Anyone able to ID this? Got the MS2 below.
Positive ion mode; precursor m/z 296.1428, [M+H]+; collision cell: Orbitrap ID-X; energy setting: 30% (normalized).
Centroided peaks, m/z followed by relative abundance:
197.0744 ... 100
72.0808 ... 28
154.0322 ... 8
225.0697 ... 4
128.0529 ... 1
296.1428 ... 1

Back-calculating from [M+H]+, 296.1428 - 1.0073 yields a neutral mass of 295.1355 Da.
Candidate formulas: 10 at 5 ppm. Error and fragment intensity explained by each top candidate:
C14H21N3O2S +0.3 ppm, 100%
C13H23ClFNO3 +1.6 ppm, 93%
C12H23FNO4P +2.2 ppm, 93%
C9H22ClN7S +3.2 ppm, 97%
Final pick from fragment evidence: C14H21N3O2S, at +0.3 ppm, RDBE 6.
Identify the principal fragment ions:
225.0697 C10H13N2O2S+, loss of pyrrolidine (C4H9N)
197.0744 C9H13N2OS+, loss of C5H9NO
154.0322 C7H8NOS+, loss of C7H14N2O
72.0808 C4H10N+, loss of C10H12N2O2S
Rough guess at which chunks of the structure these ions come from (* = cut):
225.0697 *C(=O)C(C)NC(=O)c1cnc(C(C)C)s1
197.0744 *C(C)NC(=O)c1cnc(C(C)C)s1
154.0322 *C(=O)c1cnc(C(C)C)s1
72.0808 *N1CCCC1
So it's CC(NC(=O)c1cnc(C(C)C)s1)C(=O)N1CCCC1, which fits C14H21N3O2S.
